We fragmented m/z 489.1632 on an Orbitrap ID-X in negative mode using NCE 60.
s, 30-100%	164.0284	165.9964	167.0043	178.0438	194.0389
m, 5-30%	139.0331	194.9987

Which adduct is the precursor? [M+Cl]-. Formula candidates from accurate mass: C18H30N8O2S2 (+1.1 ppm), C12H27ClF4N10O2 (-1.1 ppm), C17H26F4N6O4 (-3.0 ppm), C24H32ClFO5 (+3.5 ppm), C20H36FO6PS (-3.6 ppm); 108 CHNOPSFCl formulas within 5 ppm. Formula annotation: C24H32ClFO5. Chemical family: Pregnane steroids. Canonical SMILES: CC1(C)OC2CC3C4CCC5=CC(=O)CCC5(C)C4(F)C(O)CC3(C)C2(C(=O)CCl)O1. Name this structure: halcinonide.
